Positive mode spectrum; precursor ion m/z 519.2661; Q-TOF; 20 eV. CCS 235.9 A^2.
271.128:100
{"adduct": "[2M+Na]+", "neutral_mass": "248.1386", "formula": "C11H16N6O", "precursor_ion": "C22H32N12NaO2+"}
